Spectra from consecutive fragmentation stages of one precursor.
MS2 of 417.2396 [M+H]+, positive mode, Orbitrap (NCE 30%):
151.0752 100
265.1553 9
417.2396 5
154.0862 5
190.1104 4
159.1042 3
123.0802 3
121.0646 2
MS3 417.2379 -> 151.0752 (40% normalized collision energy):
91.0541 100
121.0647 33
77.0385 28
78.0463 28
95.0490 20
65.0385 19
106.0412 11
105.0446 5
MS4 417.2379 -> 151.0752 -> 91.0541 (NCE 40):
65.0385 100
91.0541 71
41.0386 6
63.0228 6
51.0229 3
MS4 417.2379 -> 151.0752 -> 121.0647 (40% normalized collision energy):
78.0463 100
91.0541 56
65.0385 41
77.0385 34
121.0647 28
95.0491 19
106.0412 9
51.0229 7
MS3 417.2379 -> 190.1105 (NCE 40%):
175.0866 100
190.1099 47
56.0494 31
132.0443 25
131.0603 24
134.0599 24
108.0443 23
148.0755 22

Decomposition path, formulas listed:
C23H33N2O5+ -(C14H22N2O3)-> C9H11O2+ -(C2H4O2)-> C7H7+
C23H33N2O5+ -(C14H22N2O3)-> C9H11O2+ -(CH2O)-> C8H9O+
C23H33N2O5+ -(C12H19O4)-> C11H14N2O+
{"formula": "C23H32N2O5", "smiles": "C1CN(c2ccccc2OC)CCN1CC(O)COCc1cc(OC)ccc1OC"}
